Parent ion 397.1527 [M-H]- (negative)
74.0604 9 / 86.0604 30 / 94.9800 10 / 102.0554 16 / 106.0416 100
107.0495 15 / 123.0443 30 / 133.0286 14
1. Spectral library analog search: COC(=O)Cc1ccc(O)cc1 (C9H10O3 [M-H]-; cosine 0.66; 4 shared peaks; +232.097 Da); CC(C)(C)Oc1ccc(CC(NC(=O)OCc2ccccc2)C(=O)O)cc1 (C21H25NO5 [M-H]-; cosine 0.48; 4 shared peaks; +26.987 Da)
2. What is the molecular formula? C20H22N4O5
3. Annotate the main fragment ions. 107.0495 C7H7O-; 102.0554 C4H8NO2-; 74.0604 C3H8NO-
4. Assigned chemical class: Phenylpropanoids and polyketides / Depsides and depsidones
5. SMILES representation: CN(C)C(=O)COC(=O)Cc1ccc(OC(=O)c2ccc(N=C(N)N)cc2)cc1
6. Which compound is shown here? Camostat Mesilate
7. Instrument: Orbitrap ID-X
8. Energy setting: NCE 60
